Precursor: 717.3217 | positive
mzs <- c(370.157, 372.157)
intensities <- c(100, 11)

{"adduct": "[2M+Na]+", "formula": "C18H25N3O2S", "instrument": "Bruker timsTOF Pro 2", "collision_energy": "20/40/60 eV combined", "ccs": "266.1"}
